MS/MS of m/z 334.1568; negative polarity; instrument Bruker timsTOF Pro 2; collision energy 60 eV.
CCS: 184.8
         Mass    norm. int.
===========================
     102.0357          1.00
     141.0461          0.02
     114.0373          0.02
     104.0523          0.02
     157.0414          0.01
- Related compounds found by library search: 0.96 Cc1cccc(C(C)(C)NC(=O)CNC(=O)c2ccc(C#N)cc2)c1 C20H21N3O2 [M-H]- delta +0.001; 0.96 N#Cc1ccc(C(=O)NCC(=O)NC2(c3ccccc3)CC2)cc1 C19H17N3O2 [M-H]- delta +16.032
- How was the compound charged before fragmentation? [M-H]-
- Monoisotopic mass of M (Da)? 335.1634
- Molecular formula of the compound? C20H21N3O2
- Proposed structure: CC(CCc1ccccc1)NC(=O)CNC(=O)c1ccc(C#N)cc1
